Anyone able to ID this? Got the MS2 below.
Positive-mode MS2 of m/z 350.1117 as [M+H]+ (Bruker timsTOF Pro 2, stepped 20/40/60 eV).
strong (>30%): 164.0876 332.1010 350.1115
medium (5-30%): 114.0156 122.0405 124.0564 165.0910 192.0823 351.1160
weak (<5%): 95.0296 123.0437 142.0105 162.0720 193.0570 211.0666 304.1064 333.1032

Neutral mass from [M+H]+: 350.1117 - 1.0073 = 349.1044 Da.
Of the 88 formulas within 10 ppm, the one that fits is C17H14F3N3O2 (+1.8 ppm, RDBE 11).
Explaining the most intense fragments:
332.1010 C17H13F3N3O+, loss of water (H2O)
192.0823 C11H11FNO+, loss of C6H4F2N2O
122.0405 C7H5FN+, loss of C10H10F2N2O2
95.0296 C6H4F+, loss of C11H11F2N3O2
Substructures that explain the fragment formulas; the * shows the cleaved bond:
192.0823 *C1CCCN(c2ccccc2F)C1=O
122.0405 *CN(*)c1ccccc1F
95.0296 *c1ccccc1F
The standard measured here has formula C17H14F3N3O2 and structure O=C(NC1CCCN(c2ccccc2F)C1=O)c1ncc(F)cc1F.
